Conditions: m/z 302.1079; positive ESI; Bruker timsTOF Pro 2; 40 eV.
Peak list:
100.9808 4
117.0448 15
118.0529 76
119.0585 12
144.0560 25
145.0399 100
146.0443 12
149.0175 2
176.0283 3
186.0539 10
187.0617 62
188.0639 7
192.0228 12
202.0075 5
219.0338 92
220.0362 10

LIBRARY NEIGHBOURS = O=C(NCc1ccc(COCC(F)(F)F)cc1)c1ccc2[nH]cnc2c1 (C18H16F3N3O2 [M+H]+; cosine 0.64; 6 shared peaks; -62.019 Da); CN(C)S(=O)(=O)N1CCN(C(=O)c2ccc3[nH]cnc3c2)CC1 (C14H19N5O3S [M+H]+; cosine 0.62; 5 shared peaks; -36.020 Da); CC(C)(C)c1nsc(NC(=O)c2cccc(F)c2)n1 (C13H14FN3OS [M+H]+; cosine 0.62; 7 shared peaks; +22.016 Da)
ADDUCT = [M+H]+
CANDIDATE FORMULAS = C11H16FN5O2S (-0.8 ppm), C14H15N5OS (+3.0 ppm), C12H25Cl2NOS (-9.2 ppm); 37 CHNOPSFCl formulas within 10 ppm
FORMULA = C14H15N5OS
PRECURSOR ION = C14H16N5OS+
NAME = N-(3-tert-butyl-1,2,4-thiadiazol-5-yl)-1H-1,3-benzodiazole-5-carboxamide
SMILES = CC(C)(C)c1nsc(NC(=O)c2ccc3[nH]cnc3c2)n1
